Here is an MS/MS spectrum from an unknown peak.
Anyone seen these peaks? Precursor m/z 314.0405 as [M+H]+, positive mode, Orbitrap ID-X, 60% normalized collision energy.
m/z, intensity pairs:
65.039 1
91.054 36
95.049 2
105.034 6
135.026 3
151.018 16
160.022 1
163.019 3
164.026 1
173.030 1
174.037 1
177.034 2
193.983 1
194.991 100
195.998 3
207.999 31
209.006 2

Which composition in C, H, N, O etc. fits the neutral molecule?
C17H12ClNOS
What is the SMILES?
O=C(CSc1ccnc2cc(Cl)ccc12)c1ccccc1
